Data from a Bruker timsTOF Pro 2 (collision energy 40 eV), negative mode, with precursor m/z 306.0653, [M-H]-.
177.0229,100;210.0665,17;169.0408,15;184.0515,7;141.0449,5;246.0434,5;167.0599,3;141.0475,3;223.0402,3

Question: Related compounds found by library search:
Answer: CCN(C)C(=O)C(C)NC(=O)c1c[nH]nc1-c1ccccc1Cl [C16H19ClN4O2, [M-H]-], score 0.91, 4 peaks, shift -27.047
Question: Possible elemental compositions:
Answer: C14H14ClN3O3 (+0.7 ppm), C8H18FNO8S (-3.7 ppm), C20H9N3O (-6.5 ppm), C10H20Cl2FNO4 (-9.0 ppm); 60 CHNOPSFCl formulas within 10 ppm
Question: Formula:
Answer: C14H14ClN3O3
Question: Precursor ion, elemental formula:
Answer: C14H13ClN3O3-
Question: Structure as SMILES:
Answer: COC(=O)C(C)NC(=O)c1c[nH]nc1-c1ccccc1Cl
Question: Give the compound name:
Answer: methyl (2S)-2-{[3-(2-chlorophenyl)-1H-pyrazol-4-yl]formamido}propanoate
